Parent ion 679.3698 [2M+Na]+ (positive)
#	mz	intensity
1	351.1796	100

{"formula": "C18H24N4O2", "rdbe": "9", "instrument": "Bruker timsTOF Pro 2", "collision_energy": "20/40/60 eV combined", "ccs": "265.2"}
